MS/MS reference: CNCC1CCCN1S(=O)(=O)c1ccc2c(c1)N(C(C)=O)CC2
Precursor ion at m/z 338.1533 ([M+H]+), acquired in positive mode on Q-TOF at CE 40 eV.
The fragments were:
ms2 = [(98.097,5,"C6H12N+"),(118.066,33,"C8H8N+"),(160.076,100,"C10H10NO+"),(224.039,11,"C10H10NO3S+"),(253.065,5,"C11H13N2O3S+"),(307.112,3,"C15H19N2O3S+")]
Ion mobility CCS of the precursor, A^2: 171.3
